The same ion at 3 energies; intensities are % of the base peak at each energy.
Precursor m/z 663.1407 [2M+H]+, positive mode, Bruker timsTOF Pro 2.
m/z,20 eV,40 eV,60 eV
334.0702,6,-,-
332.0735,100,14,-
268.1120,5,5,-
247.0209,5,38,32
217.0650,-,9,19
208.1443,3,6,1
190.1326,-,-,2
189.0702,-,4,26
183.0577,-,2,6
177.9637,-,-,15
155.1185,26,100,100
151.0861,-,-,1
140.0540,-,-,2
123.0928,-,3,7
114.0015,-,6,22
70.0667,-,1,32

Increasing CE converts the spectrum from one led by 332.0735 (C12H18N3O4S2+) to one led by 155.1185 (C8H15N2O+).
Major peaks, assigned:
332.0735 C12H18N3O4S2+, 177.9637 C4H4NO3S2+, 155.1185 C8H15N2O+, 114.0015 C4H4NOS+, 70.0667 C4H8N+
MolecularFormula:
C12H17N3O4S2
Translate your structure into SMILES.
Cc1[nH]c(=O)sc1S(=O)(=O)N1CCCC1C(=O)NC1CC1
Compound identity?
N-cyclopropyl-1-[(4-methyl-2-oxo-2,3-dihydro-1,3-thiazol-5-yl)sulfonyl]pyrrolidine-2-carboxamide
